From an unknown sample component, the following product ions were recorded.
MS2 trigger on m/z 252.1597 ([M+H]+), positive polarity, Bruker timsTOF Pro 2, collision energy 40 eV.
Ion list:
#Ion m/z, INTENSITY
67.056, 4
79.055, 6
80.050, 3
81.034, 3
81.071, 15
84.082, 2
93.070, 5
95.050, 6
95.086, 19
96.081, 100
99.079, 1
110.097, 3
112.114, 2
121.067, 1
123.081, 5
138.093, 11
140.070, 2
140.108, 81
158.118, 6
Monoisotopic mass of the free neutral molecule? 251.1521. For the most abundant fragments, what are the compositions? 140.108 C8H14NO+; 138.093 C8H12NO+; 96.081 C6H10N+; 95.086 C7H11+; 81.071 C6H9+. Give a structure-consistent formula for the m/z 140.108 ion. C8H14NO+. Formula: C14H21NO3. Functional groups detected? carboxylic acid, amide, piperidine. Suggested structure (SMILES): O=C(O)CCC1CCCN(C(=O)C2CC=CC2)C1. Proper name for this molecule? 3-[1-(cyclopent-3-ene-1-carbonyl)piperidin-3-yl]propanoic acid.
